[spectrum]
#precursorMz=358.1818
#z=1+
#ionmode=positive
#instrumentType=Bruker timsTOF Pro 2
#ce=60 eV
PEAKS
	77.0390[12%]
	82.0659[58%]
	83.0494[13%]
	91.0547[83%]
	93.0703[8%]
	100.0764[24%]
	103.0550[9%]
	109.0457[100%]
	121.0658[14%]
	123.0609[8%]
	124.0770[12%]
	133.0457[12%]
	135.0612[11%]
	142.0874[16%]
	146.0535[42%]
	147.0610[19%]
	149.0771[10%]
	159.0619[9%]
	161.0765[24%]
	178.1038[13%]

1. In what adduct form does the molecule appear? [M+H]+
2. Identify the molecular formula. C21H24FNO3
3. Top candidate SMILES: Cc1cccc(OCC(=O)N2CCC(CO)(Cc3ccc(F)cc3)C2)c1
